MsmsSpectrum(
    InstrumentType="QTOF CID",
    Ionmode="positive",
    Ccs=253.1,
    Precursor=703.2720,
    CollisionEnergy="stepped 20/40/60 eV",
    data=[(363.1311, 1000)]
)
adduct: [2M+Na]+
formula: C19H20N2O4
fragments: 363.1311 C19H20N2NaO4+
